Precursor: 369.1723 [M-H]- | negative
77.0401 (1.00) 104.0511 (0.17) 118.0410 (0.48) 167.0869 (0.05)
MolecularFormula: C23H22N4O. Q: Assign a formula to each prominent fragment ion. 167.0869 C13H11-, 118.0410 C6H4N3-, 77.0401 C6H5-. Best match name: 2-(1H-1,2,3-benzotriazol-1-yl)-N-(3,3-diphenylpropyl)acetamide. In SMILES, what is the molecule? O=C(Cn1nnc2ccccc21)NCCC(c1ccccc1)c1ccccc1. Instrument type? Bruker timsTOF Pro 2. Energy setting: 40 eV. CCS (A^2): 193.4.
